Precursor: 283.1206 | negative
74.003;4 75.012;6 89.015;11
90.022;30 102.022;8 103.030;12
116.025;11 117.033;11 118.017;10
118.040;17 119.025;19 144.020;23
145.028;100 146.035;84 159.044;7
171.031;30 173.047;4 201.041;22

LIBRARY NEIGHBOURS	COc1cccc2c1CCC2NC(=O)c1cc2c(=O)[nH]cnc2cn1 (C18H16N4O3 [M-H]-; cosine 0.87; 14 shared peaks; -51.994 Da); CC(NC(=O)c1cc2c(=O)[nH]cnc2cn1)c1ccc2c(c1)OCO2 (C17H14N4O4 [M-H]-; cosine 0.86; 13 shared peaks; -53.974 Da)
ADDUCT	[M-H]-
FORMULA	C15H16N4O2
RDBE	10
SMILES	O=C(NCC1(C2CC2)CC1)c1cc2c(=O)[nH]cnc2cn1
INSTRUMENT	Bruker timsTOF Pro 2
COLLISION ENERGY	60 eV
CCS	172.9
